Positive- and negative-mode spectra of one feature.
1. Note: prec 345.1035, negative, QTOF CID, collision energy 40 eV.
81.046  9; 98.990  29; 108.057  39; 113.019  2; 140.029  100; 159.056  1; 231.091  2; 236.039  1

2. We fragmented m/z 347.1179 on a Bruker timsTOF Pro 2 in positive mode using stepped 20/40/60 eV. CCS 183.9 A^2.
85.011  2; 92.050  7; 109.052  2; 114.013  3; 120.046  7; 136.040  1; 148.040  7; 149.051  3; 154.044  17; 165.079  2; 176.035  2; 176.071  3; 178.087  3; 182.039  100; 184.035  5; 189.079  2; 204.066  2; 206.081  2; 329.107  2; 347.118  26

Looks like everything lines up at 346.1108 from 345.1035 as [M-H]-; 346.1106 from 347.1179 as [M+H]+ neutral.
1. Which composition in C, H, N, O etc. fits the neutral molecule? C16H18N4O3S
2. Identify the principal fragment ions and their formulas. from the [M-H]- precursor, 140.029 C5H6N3S-; 108.057 C5H6N3-
3. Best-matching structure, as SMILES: C1CCOc2ccc(NC(=O)CSc3nncn3CC=C)cc2O1
